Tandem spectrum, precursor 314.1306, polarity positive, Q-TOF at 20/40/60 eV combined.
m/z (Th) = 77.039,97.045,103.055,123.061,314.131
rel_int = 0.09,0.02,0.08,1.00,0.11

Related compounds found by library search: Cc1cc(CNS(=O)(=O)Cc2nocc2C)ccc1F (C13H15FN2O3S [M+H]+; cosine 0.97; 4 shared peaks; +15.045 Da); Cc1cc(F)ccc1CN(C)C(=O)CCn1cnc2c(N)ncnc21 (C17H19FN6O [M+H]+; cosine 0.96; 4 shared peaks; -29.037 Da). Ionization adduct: [M+H]+. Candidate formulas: C19H20ClNO (-0.1 ppm), C17H16FN3O2 (+2.1 ppm), C17H19N3OS (-5.0 ppm), C12H16F5N3O (+6.3 ppm), C14H20FN3O2S (-8.6 ppm); 35 CHNOPSFCl formulas within 10 ppm. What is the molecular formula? C17H16FN3O2. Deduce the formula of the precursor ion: C17H17FN3O2+. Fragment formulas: 123.061 C8H8F+; 103.055 C8H7+; 77.039 C6H5+. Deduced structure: COc1ccc(-c2nnc(NCc3ccc(F)c(C)c3)o2)cc1.
